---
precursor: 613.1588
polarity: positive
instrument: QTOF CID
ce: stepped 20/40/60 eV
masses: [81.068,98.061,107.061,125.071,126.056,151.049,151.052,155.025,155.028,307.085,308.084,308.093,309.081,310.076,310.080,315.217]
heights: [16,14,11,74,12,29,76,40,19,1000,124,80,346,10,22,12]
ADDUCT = [2M+H]+
FORMULA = C15H15ClN2O3
FRAGMENTS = 307.085 C15H16ClN2O3+, 125.071 C6H9N2O+
SMILES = COc1cccc(Cl)c1CC(=O)Nc1c[nH]c(=O)c(C)c1
